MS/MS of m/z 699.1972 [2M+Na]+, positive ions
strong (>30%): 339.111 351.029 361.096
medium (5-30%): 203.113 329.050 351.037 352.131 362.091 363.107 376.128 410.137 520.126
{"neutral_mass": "338.1049", "formula": "C14H18N4O4S", "smiles": "CC(C)(c1nnn(Cc2cccc3c2OCCO3)n1)S(C)(=O)=O", "instrument": "Bruker timsTOF Pro 2", "collision_energy": "20/40/60 eV combined", "ccs": "237.0"}
